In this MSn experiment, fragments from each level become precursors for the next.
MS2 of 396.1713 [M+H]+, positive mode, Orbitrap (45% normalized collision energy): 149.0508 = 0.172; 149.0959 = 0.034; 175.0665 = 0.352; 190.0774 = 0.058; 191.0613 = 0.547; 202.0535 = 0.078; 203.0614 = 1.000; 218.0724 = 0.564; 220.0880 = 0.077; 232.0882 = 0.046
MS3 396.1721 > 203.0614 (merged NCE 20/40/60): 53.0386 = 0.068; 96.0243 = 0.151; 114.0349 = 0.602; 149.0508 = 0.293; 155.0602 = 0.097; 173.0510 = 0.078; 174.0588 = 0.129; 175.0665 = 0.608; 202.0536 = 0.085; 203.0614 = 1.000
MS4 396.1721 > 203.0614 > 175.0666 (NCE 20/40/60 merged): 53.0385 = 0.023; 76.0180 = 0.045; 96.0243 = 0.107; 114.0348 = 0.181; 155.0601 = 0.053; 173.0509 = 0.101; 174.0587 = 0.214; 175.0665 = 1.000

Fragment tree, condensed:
C22H23FN3O3+ -(C11H15NO2)-> C11H8FN2O+ -(CO)-> C10H8FN2+
1. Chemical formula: C22H22FN3O3
2. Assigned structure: CC(C)c1ccc(OCC(=O)N2CCc3nc4ccc(F)cn4c(=O)c3C2)cc1
